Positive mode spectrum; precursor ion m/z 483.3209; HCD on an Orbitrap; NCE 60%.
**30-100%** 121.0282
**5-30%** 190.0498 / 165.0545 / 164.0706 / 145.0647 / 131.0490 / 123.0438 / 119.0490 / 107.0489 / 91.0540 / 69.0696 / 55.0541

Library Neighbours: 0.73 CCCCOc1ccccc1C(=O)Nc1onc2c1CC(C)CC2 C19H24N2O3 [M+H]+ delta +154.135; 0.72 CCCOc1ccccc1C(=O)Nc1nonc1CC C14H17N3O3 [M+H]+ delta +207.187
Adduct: [M]+
Formula: C29H43N2O4+
Fragments: 121.0282 C7H5O2+; 119.0490 C8H7O+; 107.0489 C7H7O+
Smiles: CCCCCCCCOc1ccccc1C(=O)Nc1ccc(C(=O)OCC[N+](C)(CC)CC)cc1
Name: Otilonium
